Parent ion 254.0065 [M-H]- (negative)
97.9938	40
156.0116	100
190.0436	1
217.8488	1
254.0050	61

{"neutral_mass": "255.0136", "formula": "C9H9N3O2S2", "fragments": "97.9938 C3H2N2S-", "smiles": "S(=O)(=O)(Nc1nccs1)c1ccc(N)cc1", "name": "sulfathiazole", "instrument": "Orbitrap ID-X", "collision_energy": "NCE 20"}
